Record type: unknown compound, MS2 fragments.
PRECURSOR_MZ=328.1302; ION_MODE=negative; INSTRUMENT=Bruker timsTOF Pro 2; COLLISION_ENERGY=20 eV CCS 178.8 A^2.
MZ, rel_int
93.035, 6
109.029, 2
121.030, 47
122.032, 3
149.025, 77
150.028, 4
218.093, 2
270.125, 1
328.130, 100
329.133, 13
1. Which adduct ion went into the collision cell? [M-H]-
2. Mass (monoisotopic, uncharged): 329.1376
3. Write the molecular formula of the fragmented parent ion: C17H18N3O4-
4. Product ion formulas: 149.025 C8H5O3-, 121.030 C7H5O2-, 93.035 C6H5O-
5. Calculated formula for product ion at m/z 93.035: C6H5O-
6. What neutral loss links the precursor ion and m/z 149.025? C9H13N3O
7. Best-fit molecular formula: C17H19N3O4
8. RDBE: 10
9. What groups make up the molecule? amide; benzene ring; pyrazole
10. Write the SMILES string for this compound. C1CC(Cn2nccc2NC(=O)C2COc3ccccc3O2)CO1
11. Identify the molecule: N-{1-[(oxolan-3-yl)methyl]-1H-pyrazol-5-yl}-2,3-dihydro-1,4-benzodioxine-2-carboxamide
